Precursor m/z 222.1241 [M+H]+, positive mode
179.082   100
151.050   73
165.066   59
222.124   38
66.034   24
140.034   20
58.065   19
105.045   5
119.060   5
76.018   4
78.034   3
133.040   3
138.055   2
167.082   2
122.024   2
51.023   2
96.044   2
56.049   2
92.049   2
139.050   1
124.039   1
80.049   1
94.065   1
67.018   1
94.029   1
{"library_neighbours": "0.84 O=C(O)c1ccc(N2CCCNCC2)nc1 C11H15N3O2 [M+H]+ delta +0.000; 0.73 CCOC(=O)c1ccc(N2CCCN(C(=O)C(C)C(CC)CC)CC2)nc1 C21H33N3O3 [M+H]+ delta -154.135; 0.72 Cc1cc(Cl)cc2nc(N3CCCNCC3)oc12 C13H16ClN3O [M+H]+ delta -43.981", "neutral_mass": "221.1164", "formula": "C11H15N3O2", "fragments": "179.082 C9H11N2O2+; 165.066 C8H9N2O2+; 151.050 C7H7N2O2+", "smiles": "O=C(O)c1ccnc(N2CCCNCC2)c1", "instrument": "Orbitrap ID-X, MSn scans merged into one pseudo-MS2", "collision_energy": "merged NCE 20/30/40/60"}
